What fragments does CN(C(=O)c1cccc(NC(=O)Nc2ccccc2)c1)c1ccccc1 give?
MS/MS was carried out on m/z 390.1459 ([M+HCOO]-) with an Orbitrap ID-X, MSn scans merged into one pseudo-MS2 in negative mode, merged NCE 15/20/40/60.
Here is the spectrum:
(91.0428 | 12) <C6H5N->
(92.0503 | 27) <C6H6N->
(106.0663 | 4) <C7H8N->
(141.0710 | 5)
(166.0661 | 22) <C12H8N->
(168.0815 | 85) <C12H10N->
(225.1028 | 100) <C14H13N2O->
(344.1395 | 45) <C21H18N3O2->
